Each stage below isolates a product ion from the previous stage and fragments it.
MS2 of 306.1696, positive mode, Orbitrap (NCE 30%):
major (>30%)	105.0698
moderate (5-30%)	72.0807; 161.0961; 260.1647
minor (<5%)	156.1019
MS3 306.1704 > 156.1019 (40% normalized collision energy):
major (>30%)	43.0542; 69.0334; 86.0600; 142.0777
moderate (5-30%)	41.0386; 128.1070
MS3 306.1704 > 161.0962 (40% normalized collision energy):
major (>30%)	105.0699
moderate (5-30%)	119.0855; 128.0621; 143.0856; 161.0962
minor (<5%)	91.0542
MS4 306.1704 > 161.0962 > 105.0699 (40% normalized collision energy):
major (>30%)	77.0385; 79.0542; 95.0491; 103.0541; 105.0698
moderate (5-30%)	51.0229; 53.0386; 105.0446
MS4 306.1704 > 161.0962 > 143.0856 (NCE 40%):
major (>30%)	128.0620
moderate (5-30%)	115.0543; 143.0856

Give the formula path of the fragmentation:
C17H24NO4+ -(C9H10O2)-> C8H14NO2+
C17H24NO4+ -(C6H11NO3)-> C11H13O+ -(C3H4O)-> C8H9+
C17H24NO4+ -(C6H11NO3)-> C11H13O+ -(H2O)-> C11H11+
{"adduct": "[M+H]+", "formula": "C17H23NO4", "smiles": "C(CC)N(Cc1ccc(C)cc1)C(=O)C1CCC(C(=O)O)O1"}
